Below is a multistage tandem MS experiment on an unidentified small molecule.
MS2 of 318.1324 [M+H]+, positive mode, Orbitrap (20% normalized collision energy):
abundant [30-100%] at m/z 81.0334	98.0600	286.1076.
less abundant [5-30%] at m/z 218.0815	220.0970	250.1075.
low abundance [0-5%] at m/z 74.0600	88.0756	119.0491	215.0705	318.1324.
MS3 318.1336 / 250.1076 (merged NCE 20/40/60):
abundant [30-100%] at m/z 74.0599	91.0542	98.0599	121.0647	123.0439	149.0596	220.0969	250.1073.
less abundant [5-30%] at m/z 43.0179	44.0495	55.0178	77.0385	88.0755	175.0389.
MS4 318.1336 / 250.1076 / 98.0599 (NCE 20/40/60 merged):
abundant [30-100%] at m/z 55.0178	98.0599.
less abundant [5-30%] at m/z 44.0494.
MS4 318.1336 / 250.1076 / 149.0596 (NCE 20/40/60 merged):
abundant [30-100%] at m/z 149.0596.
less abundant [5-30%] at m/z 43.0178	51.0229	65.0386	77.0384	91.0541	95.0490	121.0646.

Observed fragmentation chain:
C17H20NO5+, minus C4H4O gives C13H16NO4+, minus C8H8O3 gives C5H8NO+
C17H20NO5+, minus C4H4O gives C13H16NO4+, minus C4H7NO2 gives C9H9O2+
{"formula": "C17H19NO5", "smiles": "COCCN(Cc1ccoc1)C(=O)C1COc2ccccc2O1"}
